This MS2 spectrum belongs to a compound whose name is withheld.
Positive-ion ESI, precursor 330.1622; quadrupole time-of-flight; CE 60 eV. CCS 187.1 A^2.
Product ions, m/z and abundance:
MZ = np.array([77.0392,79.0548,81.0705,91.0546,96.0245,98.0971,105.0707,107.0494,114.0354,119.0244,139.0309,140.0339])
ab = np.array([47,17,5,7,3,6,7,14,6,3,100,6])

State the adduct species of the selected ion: [M+H]+. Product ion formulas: 139.0309 C6H4FN2O+, 107.0494 C7H7O+, 91.0546 C7H7+. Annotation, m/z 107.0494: C7H7O+. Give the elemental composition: C18H20FN3O2. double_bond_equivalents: 10. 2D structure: O=C(Nc1ccncc1F)N1CCC(COc2ccccc2)CC1.
